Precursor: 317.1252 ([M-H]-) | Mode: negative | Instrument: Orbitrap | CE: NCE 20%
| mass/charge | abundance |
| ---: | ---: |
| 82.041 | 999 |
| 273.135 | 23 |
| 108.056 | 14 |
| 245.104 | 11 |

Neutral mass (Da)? 318.1328. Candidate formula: C15H18N4O4. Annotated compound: 2-(3,5-dimethoxyphenyl)-2-{5H,6H,7H,8H-[1,2,4]triazolo[1,5-a]pyrazin-7-yl}acetic acid. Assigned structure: COc1cc(OC)cc(C(C(=O)O)N2CCn3ncnc3C2)c1.
